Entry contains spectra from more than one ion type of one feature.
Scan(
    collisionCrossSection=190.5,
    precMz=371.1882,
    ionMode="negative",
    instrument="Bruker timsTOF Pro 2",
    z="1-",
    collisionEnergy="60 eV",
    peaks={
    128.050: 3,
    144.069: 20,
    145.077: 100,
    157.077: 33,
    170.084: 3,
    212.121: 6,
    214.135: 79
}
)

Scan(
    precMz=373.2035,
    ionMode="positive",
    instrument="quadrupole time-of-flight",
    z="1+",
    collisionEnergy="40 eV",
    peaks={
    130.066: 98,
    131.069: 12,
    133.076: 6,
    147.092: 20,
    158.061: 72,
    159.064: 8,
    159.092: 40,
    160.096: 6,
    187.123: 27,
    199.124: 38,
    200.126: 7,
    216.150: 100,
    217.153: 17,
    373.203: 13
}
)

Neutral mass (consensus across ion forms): 372.1955 from 371.1882 as [M-H]-, 372.1962 from 373.2035 as [M+H]+
formula	C23H24N4O
fragments	from the [M+H]+ precursor, 216.150 C13H18N3+; 199.124 C13H15N2+; 159.092 C10H11N2+; 158.061 C10H8NO+; 130.066 C9H8N+
smiles	c12cc(C)ccc1[nH]c(C1CCCN(C(=O)Cc3c[nH]c4ccccc34)C1)n2
